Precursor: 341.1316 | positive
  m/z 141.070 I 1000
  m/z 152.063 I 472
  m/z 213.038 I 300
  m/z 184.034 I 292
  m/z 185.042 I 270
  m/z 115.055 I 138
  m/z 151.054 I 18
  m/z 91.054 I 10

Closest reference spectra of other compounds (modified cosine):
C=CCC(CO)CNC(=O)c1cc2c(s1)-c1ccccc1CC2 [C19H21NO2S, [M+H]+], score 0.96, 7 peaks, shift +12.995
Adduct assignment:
[M+H]+
Which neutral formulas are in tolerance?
C19H20N2O2S (-0.7 ppm), C18H25ClO2S (-6.0 ppm), C11H18F6N2O3 (+6.4 ppm), C16H21ClF4O (+7.7 ppm), C7H17F5N8S (+7.7 ppm); 70 CHNOPSFCl formulas within 10 ppm
Formula:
C19H20N2O2S
MS2 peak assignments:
213.038 C13H9OS+; 185.042 C12H9S+; 184.034 C12H8S+
What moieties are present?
amide; benzene ring; thiophene
Output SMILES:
CCNC(=O)C1CN(C(=O)c2cc3c(s2)-c2ccccc2CC3)C1
Best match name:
N-ethyl-1-{4H,5H-naphtho[1,2-b]thiophene-2-carbonyl}azetidine-3-carboxamide
Which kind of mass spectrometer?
Bruker timsTOF Pro 2
Which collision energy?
60 eV
CCS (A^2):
186.1
